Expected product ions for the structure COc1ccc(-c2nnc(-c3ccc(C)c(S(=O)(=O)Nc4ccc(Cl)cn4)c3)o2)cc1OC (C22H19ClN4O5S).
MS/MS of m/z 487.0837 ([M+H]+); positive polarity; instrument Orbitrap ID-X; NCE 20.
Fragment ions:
295.1074 (12), 296.1151 (3), 487.0831 (100)
